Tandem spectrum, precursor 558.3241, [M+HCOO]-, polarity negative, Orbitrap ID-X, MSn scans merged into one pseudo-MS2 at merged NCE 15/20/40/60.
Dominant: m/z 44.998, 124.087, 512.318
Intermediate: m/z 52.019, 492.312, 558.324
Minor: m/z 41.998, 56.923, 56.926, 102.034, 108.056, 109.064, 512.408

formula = C29H41F2N5O
fragments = 512.318 C29H40F2N5O-; 52.019 C3H2N-
rdbe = 11
class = Tropane alkaloids
smiles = Cc1nnc(C(C)C)n1C1CC2CCC(C1)N2CCC(NC(=O)C1CCC(F)(F)CC1)c1ccccc1
name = Maraviroc
